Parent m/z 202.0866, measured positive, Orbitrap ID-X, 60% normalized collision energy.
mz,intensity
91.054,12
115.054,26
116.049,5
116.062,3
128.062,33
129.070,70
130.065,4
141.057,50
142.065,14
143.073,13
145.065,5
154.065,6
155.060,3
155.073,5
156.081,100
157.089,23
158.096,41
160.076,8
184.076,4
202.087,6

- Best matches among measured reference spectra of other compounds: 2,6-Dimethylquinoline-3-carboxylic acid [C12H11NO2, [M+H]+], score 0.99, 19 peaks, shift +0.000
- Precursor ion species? [M+H]+
- what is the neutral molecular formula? C12H11NO2
- Assign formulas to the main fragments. 158.096 C11H12N+, 157.089 C11H11N+, 156.081 C11H10N+, 142.065 C10H8N+, 141.057 C10H7N+
- Annotated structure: Cc1ccc2cc(C(=O)O)c(C)nc2c1
- Chemical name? 2,7-Dimethylquinoline-3-carboxylic acid
